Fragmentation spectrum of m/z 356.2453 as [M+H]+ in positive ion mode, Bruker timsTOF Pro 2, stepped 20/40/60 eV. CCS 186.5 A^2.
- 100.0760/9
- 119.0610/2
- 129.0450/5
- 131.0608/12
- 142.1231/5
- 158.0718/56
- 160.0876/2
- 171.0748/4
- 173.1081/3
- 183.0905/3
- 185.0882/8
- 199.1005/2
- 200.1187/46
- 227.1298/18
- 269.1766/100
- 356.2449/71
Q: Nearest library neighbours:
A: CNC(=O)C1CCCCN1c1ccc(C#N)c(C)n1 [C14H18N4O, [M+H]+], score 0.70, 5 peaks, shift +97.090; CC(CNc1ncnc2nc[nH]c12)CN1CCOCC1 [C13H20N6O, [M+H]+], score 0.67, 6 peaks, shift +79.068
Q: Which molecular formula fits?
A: C20H29N5O
Q: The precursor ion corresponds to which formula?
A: C20H30N5O+
Q: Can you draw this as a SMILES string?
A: CC(CNc1nc2ccccc2nc1N1CCCC1)CN1CCOCC1
